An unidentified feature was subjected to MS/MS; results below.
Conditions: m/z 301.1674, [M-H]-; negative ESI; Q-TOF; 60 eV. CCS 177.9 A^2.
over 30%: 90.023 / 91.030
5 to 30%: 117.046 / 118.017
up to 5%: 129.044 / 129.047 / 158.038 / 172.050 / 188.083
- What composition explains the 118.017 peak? C6H2N2O-
- So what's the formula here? C16H22N4O2
- SMILES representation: CN1CCOC(CN(CC2CC2)C(=O)c2cc(C#N)c[nH]2)C1
